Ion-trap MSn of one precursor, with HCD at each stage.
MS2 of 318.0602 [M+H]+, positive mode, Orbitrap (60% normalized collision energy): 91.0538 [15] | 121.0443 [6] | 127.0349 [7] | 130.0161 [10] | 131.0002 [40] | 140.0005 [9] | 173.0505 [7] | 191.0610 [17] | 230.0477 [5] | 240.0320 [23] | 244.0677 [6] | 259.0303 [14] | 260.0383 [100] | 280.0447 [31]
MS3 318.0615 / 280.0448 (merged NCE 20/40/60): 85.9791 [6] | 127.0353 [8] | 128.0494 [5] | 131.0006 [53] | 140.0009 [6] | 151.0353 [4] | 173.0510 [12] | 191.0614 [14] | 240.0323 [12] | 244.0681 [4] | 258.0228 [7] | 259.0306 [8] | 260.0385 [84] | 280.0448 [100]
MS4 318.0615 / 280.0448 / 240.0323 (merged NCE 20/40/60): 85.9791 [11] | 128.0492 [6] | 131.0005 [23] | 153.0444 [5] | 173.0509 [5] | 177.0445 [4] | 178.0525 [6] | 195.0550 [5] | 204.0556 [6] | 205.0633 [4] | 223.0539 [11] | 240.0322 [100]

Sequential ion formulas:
C13H12ClF3N3O+, minus FH3O gives C13H9ClF2N3+, minus F2H2 gives C13H7ClN3+
{"formula": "C13H11ClF3N3O", "name": "3-[(5-Chloropyrimidin-2-yl)amino]-1,1,1-trifluoro-2-phenylpropan-2-ol", "smiles": "OC(CNc1ncc(Cl)cn1)(c1ccccc1)C(F)(F)F"}
